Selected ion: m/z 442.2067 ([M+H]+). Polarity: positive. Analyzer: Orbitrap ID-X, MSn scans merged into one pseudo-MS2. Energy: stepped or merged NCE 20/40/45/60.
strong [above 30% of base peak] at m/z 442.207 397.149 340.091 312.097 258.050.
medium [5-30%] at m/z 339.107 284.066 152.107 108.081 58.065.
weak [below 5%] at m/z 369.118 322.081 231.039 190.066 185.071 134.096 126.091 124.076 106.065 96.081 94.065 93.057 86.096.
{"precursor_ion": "C23H29FN5OS+", "fragments": "397.149 C21H22FN4OS+, 340.091 C18H15FN3OS+, 339.107 C18H16FN4S+, 312.097 C17H15FN3S+, 258.050 C13H9FN3S+", "neutral_losses": "C2H7N (dimethylamine or ethylamine) to 397.149", "formula": "C23H28FN5OS", "rdbe": "12", "name": "N-[3-(DIMETHYLAMINO)PROPYL]-1-[5-(2-FLUOROPHENYL)-[1,3]THIAZOLO[5,4-B]PYRIDIN-2-YL]PIPERIDINE-4-CARBOXAMIDE", "smiles": "CN(C)CCCNC(=O)C1CCN(c2nc3ccc(-c4ccccc4F)nc3s2)CC1"}
